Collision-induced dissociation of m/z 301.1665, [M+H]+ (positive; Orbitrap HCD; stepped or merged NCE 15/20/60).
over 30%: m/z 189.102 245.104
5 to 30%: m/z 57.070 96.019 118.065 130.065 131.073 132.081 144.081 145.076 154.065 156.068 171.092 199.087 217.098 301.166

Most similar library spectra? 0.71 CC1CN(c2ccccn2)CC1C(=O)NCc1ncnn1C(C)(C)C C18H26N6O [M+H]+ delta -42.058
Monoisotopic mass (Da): 300.1586
Which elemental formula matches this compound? C16H20N4O2
Give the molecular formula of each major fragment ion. 245.104 C12H13N4O2+, 144.081 C10H10N+, 132.081 C9H10N+, 130.065 C9H8N+, 118.065 C8H8N+
Structure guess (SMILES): CC(C)(C)n1cc(C(=O)N2CC(CO)c3ccccc32)nn1
